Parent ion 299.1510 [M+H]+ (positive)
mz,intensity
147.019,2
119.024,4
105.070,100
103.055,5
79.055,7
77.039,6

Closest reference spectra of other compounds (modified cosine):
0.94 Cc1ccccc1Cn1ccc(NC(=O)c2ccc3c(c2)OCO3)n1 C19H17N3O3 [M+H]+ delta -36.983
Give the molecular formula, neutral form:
C16H18N4O2
Write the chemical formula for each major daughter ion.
105.070 C8H9+; 79.055 C6H7+; 77.039 C6H5+
Neutral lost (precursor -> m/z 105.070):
C8H10N4O2
Substructure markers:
77.039 = phenyl
What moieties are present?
amide; urea; benzene ring; pyridine
Enter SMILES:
CN(Cc1ccc(C)cc1)C(=O)Nc1cccc(C(N)=O)n1
MS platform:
Bruker timsTOF Pro 2
Energy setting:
40 eV
CCS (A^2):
171.2
